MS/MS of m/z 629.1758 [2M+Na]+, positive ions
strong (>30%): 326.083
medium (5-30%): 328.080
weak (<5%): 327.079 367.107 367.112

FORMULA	C16H17NO3S
INSTRUMENT	Bruker timsTOF Pro 2
COLLISION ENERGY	40 eV
CCS	253.6
